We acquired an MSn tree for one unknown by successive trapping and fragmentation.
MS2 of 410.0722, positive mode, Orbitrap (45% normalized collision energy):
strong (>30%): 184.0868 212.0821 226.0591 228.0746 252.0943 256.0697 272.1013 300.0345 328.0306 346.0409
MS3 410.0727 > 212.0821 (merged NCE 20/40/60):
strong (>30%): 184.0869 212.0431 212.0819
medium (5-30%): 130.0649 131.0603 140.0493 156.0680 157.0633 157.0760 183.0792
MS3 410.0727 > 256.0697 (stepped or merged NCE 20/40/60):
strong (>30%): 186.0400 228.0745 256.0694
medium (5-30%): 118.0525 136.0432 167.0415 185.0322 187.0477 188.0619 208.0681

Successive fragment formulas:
C14H16F3N3O6P+ -(C2H6F3O5P)-> C12H10N3O+
Precursor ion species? [M+H]+. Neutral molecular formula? C14H15F3N3O6P. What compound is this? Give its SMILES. O=c1[nH]c2cc(C(F)(F)F)c(N3CCOCC3)cc2n(CP(=O)(O)O)c1=O. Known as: Fanapanel.
